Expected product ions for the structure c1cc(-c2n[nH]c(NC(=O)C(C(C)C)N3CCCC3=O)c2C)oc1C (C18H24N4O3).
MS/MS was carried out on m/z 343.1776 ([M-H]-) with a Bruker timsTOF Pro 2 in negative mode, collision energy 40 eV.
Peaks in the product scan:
343.1779 <0.21>
202.0627 <0.47>
176.0832 <1.00>
174.0675 <0.02>
161.0595 <0.02>
160.0516 <0.05>
148.0878 <0.03>
134.0723 <0.24>
132.0568 <0.03>
84.0454 <0.02>
Collision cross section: 192.2
